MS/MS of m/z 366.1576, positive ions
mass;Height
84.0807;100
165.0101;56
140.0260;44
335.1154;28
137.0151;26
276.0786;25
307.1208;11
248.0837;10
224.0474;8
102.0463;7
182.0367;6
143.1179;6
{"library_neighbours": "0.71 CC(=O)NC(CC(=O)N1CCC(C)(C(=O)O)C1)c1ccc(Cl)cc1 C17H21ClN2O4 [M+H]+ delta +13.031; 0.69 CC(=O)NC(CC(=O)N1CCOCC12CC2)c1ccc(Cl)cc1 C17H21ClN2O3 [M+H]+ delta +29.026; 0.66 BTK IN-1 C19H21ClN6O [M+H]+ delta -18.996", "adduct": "[M+H]+", "candidate_formulas": "C18H24ClN3O3 (-0.8 ppm), C9H26ClFN7O3P (-1.1 ppm), C13H24ClF4N3O2 (+2.8 ppm); 35 CHNOPSFCl formulas within 5 ppm", "formula": "C18H24ClN3O3", "fragments": "335.1154 C17H20ClN2O3+; 165.0101 C9H6ClO+; 140.0260 C7H7ClN+; 137.0151 C8H6Cl+; 84.0807 C5H10N+", "name": "1-[3-(4-chlorophenyl)-3-acetamidopropanamido]-N-methylcyclopentane-1-carboxamide", "smiles": "CNC(=O)C1(NC(=O)CC(NC(C)=O)c2ccc(Cl)cc2)CCCC1", "instrument": "Orbitrap ID-X, MSn scans merged into one pseudo-MS2", "collision_energy": "merged NCE 15/20/40/60"}
